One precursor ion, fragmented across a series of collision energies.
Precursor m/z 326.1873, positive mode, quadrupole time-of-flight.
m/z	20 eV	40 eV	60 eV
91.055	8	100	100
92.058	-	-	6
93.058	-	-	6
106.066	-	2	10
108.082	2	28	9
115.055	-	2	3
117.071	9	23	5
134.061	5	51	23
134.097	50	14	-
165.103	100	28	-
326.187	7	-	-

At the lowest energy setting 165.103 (C9H13N2O+) is the base peak; at the highest, 91.055 (C7H7+) is.
{"adduct": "[M+H-NH3]+", "fragments": "165.103 C9H13N2O+, 134.097 C9H12N+, 134.061 C8H8NO+, 117.071 C9H9+, 108.082 C7H10N+, 91.055 C7H7+", "formula": "C19H26N4O2", "smiles": "CN(C)C(=O)CC1(O)CCCN(Cc2ccc(-n3ccnc3)cc2)C1"}
